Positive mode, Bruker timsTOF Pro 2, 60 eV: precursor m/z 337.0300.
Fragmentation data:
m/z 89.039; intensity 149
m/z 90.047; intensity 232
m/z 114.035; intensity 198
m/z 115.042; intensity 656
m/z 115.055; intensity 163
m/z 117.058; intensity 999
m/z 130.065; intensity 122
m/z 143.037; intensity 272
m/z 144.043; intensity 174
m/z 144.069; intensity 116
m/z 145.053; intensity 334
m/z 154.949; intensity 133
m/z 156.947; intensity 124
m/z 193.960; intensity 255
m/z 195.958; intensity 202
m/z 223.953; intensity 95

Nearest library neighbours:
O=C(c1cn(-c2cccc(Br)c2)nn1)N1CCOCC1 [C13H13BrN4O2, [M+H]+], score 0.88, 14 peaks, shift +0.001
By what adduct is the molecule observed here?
[M+H]+
Write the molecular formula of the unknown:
C13H13BrN4O2
Assign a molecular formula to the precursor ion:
C13H14BrN4O2+
What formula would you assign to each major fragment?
154.949 C6H4Br+; 145.053 C7H5N4+
What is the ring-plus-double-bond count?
9
Structural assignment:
O=C(c1cn(-c2ccccc2Br)nn1)N1CCOCC1
